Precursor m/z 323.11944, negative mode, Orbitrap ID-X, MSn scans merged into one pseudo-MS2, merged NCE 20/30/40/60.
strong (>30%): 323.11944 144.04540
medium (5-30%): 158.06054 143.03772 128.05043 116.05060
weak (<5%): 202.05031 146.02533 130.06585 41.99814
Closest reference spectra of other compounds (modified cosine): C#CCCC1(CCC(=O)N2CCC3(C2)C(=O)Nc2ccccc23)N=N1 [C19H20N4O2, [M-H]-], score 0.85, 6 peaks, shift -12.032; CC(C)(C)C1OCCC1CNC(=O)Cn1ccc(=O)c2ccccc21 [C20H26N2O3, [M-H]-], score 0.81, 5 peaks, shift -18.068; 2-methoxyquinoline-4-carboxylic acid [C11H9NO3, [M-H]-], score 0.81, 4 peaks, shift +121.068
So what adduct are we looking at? [M-H]-
Formula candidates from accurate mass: C11H21FN4O4S (-0.1 ppm), C19H17FN2O2 (-2.1 ppm), C10H19F2N6O2P (-2.5 ppm); 26 CHNOPSFCl formulas within 5 ppm
Which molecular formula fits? C19H17FN2O2
Informative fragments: 41.99814 = cyanate
SMILES: COc1ccc2nccc(C(=O)NCCc3ccc(F)cc3)c2c1
